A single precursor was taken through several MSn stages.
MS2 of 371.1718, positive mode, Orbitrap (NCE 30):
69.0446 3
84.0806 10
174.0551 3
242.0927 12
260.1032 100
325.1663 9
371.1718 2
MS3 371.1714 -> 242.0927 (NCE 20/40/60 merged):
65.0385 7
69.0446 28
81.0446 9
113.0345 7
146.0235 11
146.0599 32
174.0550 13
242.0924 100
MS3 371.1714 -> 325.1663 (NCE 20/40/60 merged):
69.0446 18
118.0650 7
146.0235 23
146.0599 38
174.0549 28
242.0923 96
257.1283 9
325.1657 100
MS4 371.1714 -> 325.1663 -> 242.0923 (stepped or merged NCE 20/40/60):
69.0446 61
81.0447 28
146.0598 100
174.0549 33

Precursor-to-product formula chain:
C19H23N4O4+ -(C6H11NO2)-> C13H12N3O2+
C19H23N4O4+ -(CH2O2)-> C18H21N4O2+ -(C5H9N)-> C13H12N3O2+
Which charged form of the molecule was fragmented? [M+H]+. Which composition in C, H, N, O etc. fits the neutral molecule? C19H22N4O4. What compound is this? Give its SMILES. O=C(CCn1ccnc1)Nc1cccc(C(=O)N2CCCCC2C(=O)O)c1.
